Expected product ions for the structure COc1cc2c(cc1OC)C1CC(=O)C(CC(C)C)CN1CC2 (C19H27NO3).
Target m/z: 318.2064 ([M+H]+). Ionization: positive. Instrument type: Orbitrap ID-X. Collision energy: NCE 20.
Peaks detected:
# big peaks (over 30%)
318.2067
# mid-size peaks (5 to 30%)
220.1335
# small peaks (up to 5%)
165.0912, 206.1178, 276.1963
